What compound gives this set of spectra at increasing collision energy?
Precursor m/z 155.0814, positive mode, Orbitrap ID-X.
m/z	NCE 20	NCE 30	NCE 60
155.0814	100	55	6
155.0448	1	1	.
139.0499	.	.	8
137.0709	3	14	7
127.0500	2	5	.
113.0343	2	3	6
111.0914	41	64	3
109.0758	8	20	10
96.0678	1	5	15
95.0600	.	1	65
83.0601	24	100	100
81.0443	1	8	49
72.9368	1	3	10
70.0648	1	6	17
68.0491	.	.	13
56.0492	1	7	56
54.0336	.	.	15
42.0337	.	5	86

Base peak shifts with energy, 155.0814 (C7H11N2O2+) first, then 83.0601 (C4H7N2+) at the top of the ramp.
{"adduct": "[M+H]+", "fragments": "137.0709 C7H9N2O+, 111.0914 C6H11N2+, 109.0758 C6H9N2+, 96.0678 C5H8N2+, 95.0600 C5H7N2+, 83.0601 C4H7N2+, 81.0443 C4H5N2+", "formula": "C7H10N2O2", "smiles": "CCc1c(C(=O)O)cnn1C"}
